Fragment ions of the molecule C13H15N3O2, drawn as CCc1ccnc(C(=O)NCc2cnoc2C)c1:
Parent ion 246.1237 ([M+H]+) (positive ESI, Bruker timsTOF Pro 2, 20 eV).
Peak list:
No.	m/z	Relative intensity	assignment
1	96.045	0.542	C5H6NO+
2	106.066	0.446	C7H8N+
3	124.077	0.042
4	134.061	0.644	C8H8NO+
5	151.087	1.000	C8H11N2O+
6	152.081	0.108
7	163.088	0.163	C9H11N2O+
8	246.124	0.031	C13H16N3O2+
